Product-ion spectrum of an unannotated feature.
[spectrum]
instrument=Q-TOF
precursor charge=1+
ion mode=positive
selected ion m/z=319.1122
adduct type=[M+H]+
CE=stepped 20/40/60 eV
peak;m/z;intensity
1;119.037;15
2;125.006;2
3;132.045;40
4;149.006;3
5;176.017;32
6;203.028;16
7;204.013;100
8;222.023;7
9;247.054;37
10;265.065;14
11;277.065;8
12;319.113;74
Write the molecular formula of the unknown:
C16H18N2O3S
Any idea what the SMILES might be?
O=C(c1csc(-c2ccc(O)cc2)n1)N1CCOCCC1C
